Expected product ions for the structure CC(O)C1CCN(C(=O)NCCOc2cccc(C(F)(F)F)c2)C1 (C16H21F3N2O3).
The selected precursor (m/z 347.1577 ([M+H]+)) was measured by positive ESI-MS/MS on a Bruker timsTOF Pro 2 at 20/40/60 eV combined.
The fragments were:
> 30 % | 347.158 [C16H22F3N2O3+] 142.087 [C7H12NO2+] 98.097 [C6H12N+]
5–30 % | 185.129 [C9H17N2O2+] 171.026 124.076 [C7H10NO+] 123.024 [C7H4FO+] 116.107 [C6H14NO+] 105.070 [C8H9+] 99.080 [C6H11O+] 95.029 81.070 [C6H9+] 70.066 [C4H8N+] 69.070 [C5H9+]
≤ 5 % | 79.054 [C6H7+] 68.050 [C4H6N+]
Collision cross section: 182.2
